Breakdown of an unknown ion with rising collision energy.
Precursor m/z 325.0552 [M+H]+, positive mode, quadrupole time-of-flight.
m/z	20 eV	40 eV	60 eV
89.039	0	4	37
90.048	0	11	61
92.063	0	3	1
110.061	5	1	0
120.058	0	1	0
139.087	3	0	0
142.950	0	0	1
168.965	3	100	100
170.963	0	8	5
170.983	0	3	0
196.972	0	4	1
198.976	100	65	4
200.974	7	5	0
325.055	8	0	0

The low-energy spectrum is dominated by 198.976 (C8H8BrO+), the high-energy spectrum by 168.965 (C7H6Br+).
- Deduce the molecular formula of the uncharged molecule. C14H17BrN2O2
- Annotation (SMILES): COc1cc(Br)ccc1CNC(=O)N1CC2(CC2)C1
